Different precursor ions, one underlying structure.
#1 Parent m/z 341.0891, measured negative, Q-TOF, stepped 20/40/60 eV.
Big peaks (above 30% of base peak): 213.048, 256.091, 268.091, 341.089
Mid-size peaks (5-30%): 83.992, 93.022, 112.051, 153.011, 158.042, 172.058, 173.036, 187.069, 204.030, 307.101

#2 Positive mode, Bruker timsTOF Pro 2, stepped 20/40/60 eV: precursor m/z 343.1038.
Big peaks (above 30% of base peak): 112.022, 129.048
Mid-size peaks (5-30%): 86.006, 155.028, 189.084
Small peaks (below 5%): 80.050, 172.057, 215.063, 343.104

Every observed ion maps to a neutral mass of 342.0964 from 341.0891 as [M-H]-, 342.0965 from 343.1038 as [M+H]+.
Formula	C14H16F2N4O2S
Fragments	from the [M+H]+ precursor, 189.084 C8H11F2N2O+, 155.028 C6H7N2OS+, 129.048 C5H9N2S+, 112.022 C5H6NS+, 86.006 C3H4NS+
Smiles	FC(F)COc1cc(CNC(=O)NC(C)c2nccs2)ccn1
